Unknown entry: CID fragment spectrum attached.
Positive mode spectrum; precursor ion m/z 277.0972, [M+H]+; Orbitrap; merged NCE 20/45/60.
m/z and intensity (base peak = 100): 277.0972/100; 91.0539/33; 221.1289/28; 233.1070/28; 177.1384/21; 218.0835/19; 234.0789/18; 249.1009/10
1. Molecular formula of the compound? C17H12N2O2
2. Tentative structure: Cn1c(O)c(C2=c3ccccc3=NC2=O)c2ccccc21
3. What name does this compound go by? Meisoindigo
